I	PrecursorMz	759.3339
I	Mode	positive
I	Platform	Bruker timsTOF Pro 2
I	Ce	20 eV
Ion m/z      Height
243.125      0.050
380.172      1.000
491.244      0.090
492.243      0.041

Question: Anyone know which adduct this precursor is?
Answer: [2M+H]+
Question: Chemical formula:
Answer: C20H21N5O3
Question: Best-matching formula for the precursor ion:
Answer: C40H43N10O6+
Question: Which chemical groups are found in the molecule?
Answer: amide, phenol, benzene ring, piperidine
Question: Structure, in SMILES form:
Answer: Cn1nnc2cc(C(=O)N3CCC(C(=O)Nc4ccccc4O)CC3)ccc21
